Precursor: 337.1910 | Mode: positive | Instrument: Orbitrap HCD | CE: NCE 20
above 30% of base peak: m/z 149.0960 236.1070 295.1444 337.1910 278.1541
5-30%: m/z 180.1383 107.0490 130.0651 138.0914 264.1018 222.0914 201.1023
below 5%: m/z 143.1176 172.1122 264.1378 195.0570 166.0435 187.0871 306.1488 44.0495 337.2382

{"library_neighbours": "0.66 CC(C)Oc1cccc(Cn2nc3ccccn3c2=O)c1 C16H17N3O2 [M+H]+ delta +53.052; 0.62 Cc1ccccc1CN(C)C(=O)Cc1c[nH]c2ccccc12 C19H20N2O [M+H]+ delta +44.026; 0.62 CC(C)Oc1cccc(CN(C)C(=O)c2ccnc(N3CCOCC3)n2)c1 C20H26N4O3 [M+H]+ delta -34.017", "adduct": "[M+H]+", "neutral_mass": "336.1838", "formula": "C21H24N2O2", "smiles": "c1(CC(=O)N(C)Cc2cccc(OC(C)C)c2)c[nH]c2ccccc12"}
